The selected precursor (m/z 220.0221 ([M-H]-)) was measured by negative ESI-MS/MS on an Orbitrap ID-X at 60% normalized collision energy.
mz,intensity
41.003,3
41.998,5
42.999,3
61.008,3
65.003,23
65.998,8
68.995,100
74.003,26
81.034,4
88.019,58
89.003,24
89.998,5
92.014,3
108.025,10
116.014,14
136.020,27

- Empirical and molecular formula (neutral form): C8H6F3NO3
- Structure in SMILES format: O=C(O)c1cccn(CC(F)(F)F)c1=O
